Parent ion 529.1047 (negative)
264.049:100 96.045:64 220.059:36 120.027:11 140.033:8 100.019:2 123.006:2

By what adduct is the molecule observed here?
[2M-H]-
What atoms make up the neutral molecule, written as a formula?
C10H10F3NO4
Candidate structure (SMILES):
O=C(CCC(F)(F)F)NCc1ccc(C(=O)O)o1
Name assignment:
5-[(4,4,4-trifluorobutanamido)methyl]furan-2-carboxylic acid
MS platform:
Bruker timsTOF Pro 2
CE:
20/40/60 eV combined
CCS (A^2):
210.9
